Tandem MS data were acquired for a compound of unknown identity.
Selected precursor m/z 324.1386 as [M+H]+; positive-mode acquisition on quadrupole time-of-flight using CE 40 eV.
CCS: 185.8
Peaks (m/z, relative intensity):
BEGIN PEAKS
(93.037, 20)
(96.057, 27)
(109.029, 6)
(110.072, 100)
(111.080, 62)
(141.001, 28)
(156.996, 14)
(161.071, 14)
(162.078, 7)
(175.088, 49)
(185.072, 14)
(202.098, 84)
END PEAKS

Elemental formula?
C15H21N3O3S
2D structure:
Cc1n[nH]c(NS(=O)(=O)c2ccc(OCC(C)C)cc2)c1C
